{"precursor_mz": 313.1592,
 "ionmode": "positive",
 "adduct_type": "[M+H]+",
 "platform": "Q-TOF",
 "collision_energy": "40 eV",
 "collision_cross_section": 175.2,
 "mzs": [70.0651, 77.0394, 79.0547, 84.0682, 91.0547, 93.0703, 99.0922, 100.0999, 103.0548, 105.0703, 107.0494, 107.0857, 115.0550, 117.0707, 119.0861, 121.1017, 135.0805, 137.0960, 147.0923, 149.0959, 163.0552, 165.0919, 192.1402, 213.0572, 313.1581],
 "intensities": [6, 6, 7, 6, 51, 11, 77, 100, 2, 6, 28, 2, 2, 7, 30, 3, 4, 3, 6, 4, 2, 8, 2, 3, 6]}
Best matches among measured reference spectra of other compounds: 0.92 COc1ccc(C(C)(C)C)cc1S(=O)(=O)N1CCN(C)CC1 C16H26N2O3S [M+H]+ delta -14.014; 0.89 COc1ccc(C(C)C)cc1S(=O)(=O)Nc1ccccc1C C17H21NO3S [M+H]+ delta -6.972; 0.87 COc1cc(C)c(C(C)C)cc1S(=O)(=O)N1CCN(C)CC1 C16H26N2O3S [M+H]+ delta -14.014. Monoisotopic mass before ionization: 312.1508. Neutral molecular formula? C15H24N2O3S. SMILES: COc1ccc(C(C)C)cc1S(=O)(=O)N1CCN(C)CC1.
